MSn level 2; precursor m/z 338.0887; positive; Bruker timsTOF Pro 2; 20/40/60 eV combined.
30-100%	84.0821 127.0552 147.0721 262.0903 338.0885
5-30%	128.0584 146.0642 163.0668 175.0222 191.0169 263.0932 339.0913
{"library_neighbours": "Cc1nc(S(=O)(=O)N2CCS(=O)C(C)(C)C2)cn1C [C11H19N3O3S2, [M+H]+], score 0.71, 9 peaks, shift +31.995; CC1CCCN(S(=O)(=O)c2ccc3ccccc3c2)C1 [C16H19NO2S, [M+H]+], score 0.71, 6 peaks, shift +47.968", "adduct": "[M+H]+", "candidate_formulas": "C9H16F4N3O4P (-0.1 ppm), C16H19NO3S2 (+2.3 ppm), C15H15NO8 (+4.9 ppm); 81 CHNOPSFCl formulas within 10 ppm", "formula": "C16H19NO3S2", "smiles": "CC1(C)CN(S(=O)(=O)c2ccc3ccccc3c2)CCS1=O"}
